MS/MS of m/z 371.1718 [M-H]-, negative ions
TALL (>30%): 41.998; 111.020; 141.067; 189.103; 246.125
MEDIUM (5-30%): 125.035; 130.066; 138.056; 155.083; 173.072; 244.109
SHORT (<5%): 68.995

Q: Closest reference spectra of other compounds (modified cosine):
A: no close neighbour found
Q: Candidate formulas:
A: C19H32O3S2 (-0.6 ppm), C13H25N8O3P (+0.9 ppm), C19H24N4O4 (-1.8 ppm); 36 CHNOPSFCl formulas within 5 ppm
Q: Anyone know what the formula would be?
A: C19H24N4O4
Q: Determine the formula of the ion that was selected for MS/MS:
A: C19H23N4O4-
Q: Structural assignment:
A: CCC1(C)NC(=O)N(CC(=O)Nc2ccc3c(c2)CCCN3C(C)=O)C1=O
Q: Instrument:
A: Orbitrap ID-X
Q: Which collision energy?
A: 60% (normalized)
